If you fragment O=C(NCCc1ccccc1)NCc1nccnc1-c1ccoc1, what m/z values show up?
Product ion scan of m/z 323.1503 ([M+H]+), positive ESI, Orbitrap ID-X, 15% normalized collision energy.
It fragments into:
Tall [over 30%]: [176.082 [C9H10N3O+], 202.061 [C10H8N3O2+]]
Medium [5 to 30%]: [122.096 [C8H12N+], 159.055 [C9H7N2O+], 323.150 [C18H19N4O2+]]
Short [up to 5%]: [105.070 [C8H9+]]
